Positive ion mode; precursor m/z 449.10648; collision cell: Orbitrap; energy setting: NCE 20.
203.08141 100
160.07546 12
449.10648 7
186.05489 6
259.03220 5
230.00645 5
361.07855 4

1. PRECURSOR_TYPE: [M+H]+
2. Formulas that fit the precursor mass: C20H15F3N4O5 (-0.6 ppm), C16H28ClF2N2O2PS2 (+1.3 ppm), C13H18ClF5N8S (+1.8 ppm); 175 CHNOPSFCl formulas within 5 ppm
3. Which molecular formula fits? C20H15F3N4O5
4. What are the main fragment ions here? 361.07855 C18H12F3N2O3+; 259.03220 C10H6F3N2O3+; 230.00645 C9H3F3NO3+; 203.08141 C11H11N2O2+; 186.05489 C11H8NO2+; 160.07546 C10H10NO+
5. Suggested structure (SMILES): CC1(c2ccc(CNC(=O)c3cc4c(C(F)(F)F)cc(=O)[nH]c4o3)cc2)NC(=O)NC1=O
